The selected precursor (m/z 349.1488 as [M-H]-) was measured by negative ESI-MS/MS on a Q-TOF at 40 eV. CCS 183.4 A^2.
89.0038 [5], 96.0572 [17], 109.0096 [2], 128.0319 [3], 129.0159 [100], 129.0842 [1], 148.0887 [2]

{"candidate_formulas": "C17H20F2N4O2 (+1.8 ppm), C9H25ClF2N8S (-5.3 ppm), C17H25F3O2S (+9.5 ppm); 61 CHNOPSFCl formulas within 10 ppm", "formula": "C17H20F2N4O2", "fragments": "129.0159 C6H3F2O-; 96.0572 C4H6N3-; 89.0038 C6HO-", "name": "2-(3,4-difluorophenoxy)-N-{2-ethyl-5H,6H,7H,8H-[1,2,4]triazolo[1,5-a]pyridin-8-yl}propanamide", "smiles": "CCc1nc2n(n1)CCCC2NC(=O)C(C)Oc1ccc(F)c(F)c1"}
